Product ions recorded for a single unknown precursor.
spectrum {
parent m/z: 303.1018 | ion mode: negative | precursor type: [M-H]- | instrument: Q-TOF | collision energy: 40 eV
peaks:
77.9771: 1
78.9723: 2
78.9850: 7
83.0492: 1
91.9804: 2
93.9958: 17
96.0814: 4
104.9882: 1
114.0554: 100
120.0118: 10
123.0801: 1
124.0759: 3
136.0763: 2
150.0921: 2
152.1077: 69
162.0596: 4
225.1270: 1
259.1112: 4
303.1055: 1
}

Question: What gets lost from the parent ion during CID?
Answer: CO2 (carbon dioxide) to 259.1112
Question: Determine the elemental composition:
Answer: C12H20N2O5S
Question: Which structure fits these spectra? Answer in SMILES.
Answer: C1(C(=O)O)CCCN1C(=O)C1CCCN(S(C)(=O)=O)C1
